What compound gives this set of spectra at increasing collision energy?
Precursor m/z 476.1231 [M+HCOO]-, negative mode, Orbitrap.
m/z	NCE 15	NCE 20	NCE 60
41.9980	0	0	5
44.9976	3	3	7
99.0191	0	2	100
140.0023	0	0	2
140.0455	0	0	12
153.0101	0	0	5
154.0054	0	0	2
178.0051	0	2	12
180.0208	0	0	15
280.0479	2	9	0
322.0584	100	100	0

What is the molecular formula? C21H22ClN3O5
Proposed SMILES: C1Oc2ccc(Cl)cc2CN(CCNC(=O)CNC(=O)OCc2ccccc2)C1=O
